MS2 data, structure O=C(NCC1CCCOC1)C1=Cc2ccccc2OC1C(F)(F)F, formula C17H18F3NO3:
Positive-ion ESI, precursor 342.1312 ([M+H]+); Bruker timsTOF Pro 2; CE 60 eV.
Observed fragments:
133.045 (999), 177.035 (988), 163.036 (307, C10H5F2+), 151.036 (284), 182.034 (255, C10H5F3+), 149.040 (233), 183.042 (189, C10H6F3+), 143.030 (141), 227.032 (128, C11H6F3O2+), 199.037 (103, C10H6F3O+)
